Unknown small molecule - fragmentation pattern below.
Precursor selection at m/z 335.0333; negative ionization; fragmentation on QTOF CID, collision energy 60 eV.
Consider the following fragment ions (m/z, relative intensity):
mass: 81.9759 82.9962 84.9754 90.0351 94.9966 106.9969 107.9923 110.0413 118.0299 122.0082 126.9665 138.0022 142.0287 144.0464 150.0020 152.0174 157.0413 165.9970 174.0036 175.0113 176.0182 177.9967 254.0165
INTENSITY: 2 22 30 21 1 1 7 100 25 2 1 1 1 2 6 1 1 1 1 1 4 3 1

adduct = [M-H]-
formula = C15H13FN2O2S2
smiles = O=C(Nc1ccccc1F)C1CSCN1C(=O)c1ccsc1
